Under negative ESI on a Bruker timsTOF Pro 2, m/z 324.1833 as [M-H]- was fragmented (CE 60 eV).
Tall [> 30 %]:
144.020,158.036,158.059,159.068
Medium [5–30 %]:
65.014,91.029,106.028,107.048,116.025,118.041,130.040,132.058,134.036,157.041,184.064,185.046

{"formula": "C18H23N5O", "fragments": "185.046 C9H5N4O-, 159.068 C8H7N4-, 107.048 C7H7O-", "smiles": "CC(C)C1N(C(=O)Nc2ccc(-n3cccn3)nc2)CC12CCC2"}
